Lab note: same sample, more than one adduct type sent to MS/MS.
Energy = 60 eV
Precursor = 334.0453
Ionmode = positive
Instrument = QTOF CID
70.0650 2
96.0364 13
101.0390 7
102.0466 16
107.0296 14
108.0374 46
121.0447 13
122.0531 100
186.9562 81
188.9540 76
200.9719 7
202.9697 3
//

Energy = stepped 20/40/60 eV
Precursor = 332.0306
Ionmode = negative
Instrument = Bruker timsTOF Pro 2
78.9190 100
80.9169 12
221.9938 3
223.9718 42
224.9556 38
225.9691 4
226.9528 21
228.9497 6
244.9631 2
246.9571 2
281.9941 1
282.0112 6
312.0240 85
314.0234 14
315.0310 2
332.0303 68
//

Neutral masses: 333.0380 from 334.0453 as [M+H]+; 333.0379 from 332.0306 as [M-H]-.
formula	C13H17BrFNO3
fragments	from the [M+H]+ precursor, 186.9562 C7H5BrF+; 122.0531 C8H7F+; 108.0374 C7H5F+; 107.0296 C7H4F+; 102.0466 C8H6+
smiles	CC(CO)(CO)NC(=O)CCc1ccc(Br)cc1F
